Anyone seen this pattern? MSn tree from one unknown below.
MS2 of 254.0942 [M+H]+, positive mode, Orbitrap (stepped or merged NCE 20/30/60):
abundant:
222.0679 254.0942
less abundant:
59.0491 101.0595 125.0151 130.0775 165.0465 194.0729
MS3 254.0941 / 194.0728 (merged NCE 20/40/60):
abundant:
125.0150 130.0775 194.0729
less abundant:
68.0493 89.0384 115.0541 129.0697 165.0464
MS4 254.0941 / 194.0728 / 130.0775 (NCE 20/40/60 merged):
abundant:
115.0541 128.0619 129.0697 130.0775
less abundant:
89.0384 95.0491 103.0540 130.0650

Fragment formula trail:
C13H17ClNO2+, minus C2H4O2 gives C11H13ClN+, minus CH3ClN gives C10H10+
FORMULA	C13H16ClNO2
SMILES	c1cc(Cl)ccc1C1CNCCC1C(=O)OC
